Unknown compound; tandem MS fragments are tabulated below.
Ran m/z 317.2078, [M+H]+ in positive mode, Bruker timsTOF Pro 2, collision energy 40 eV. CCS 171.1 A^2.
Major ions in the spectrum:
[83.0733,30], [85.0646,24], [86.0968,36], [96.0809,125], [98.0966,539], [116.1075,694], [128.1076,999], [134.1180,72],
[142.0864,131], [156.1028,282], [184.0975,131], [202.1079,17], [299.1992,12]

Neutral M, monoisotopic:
316.1998
Proposed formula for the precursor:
C15H29N2O5+
Annotated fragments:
184.0975 C9H14NO3+, 156.1028 C8H14NO2+, 142.0864 C7H12NO2+, 134.1180 C6H16NO2+, 128.1076 C7H14NO+, 116.1075 C6H14NO+, 98.0966 C6H12N+, 96.0809 C6H10N+
Which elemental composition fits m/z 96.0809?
C6H10N+
Loss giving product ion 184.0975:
C6H15NO2
Elemental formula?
C15H28N2O5
Count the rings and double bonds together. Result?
3
Identify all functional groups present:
amide; lactam; alcohol; methoxy
What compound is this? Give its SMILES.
COC1CCCCN(CC(=O)N(C)CC(C)(CO)CO)C1=O
